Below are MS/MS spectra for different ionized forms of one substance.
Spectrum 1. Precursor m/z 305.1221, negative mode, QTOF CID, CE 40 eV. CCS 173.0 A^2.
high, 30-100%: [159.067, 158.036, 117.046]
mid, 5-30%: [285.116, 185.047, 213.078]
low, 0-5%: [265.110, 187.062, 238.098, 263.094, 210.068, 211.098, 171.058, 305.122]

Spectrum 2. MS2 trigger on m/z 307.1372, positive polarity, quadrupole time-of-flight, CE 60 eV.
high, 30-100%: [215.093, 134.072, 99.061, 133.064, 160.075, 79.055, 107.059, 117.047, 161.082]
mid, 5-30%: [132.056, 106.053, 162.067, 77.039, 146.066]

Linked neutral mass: 306.1294 from 305.1221 as [M-H]-, 306.1299 from 307.1372 as [M+H]+
Formula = C15H16F2N4O
Fragments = from the [M-H]- precursor, 285.116 C15H14FN4O-, 265.110 C15H13N4O-, 213.078 C11H9N4O-, 185.047 C9H5N4O-, 159.067 C8H7N4-
Smiles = O=C(Nc1ccc(-n2cncn2)cc1)C1CCC(F)(F)CC1
